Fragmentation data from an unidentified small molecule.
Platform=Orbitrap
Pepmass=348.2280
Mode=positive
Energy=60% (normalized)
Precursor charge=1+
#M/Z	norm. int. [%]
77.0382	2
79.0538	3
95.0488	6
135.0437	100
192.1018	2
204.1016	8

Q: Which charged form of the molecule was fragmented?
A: [M+H]+
Q: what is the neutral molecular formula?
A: C19H29N3O3
Q: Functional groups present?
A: amide; methoxy; tertiary amine; benzene ring
Q: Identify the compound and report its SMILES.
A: CCN(CC)C(=O)CN1CCCN(C(=O)c2ccccc2OC)CC1
